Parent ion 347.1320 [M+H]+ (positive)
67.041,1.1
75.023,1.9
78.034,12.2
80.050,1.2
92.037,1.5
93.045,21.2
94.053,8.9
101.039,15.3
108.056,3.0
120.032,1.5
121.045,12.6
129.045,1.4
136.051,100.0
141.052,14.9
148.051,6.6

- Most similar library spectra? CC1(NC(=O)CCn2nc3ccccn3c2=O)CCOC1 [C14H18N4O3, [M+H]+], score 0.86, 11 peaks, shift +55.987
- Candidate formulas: C12H28ClN2O3PS (+0.1 ppm), C16H23FO5S (-0.9 ppm), C17H16F2N4O2 (+1.7 ppm), C11H27ClN4O2S2 (-4.8 ppm), C9H21ClF2N8S (-5.6 ppm); 81 CHNOPSFCl formulas within 10 ppm
- What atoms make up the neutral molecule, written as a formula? C17H16F2N4O2
- Major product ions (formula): 141.052 C8H7F2+; 121.045 C8H6F+; 101.039 C8H5+
- Compound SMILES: O=C(CCn1nc2ccccn2c1=O)NCCc1c(F)cccc1F
- Instrument: Bruker timsTOF Pro 2
- Which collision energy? 60 eV
- CCS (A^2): 175.8
